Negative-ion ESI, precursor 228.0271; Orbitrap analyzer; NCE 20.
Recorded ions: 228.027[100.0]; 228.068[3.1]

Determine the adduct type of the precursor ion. [M-H]-
Neutral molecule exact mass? 229.0351
Suggest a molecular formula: C10H6F3NO2
